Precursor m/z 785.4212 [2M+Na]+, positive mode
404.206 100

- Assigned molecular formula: C21H27N5O2
- Precursor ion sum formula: C42H54N10NaO4+
- Annotate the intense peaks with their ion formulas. 404.206 C21H27N5NaO2+
- Which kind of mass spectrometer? Bruker timsTOF Pro 2
- Collision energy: 20 eV
- CCS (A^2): 267.7
